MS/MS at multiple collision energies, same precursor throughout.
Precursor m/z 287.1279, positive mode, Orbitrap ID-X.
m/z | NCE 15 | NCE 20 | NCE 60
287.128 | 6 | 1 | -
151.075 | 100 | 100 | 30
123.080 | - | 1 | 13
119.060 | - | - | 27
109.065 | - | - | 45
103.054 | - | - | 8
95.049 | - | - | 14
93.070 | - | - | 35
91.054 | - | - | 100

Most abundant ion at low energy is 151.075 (C9H11O2+); at high energy it is 91.054 (C7H7+).
What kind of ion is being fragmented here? [M+H]+
Determine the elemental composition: C17H18O4
Structure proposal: COc1cccc(OC)c1CCC(=O)c1ccc(O)cc1
Name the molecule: Cochinchinenin A
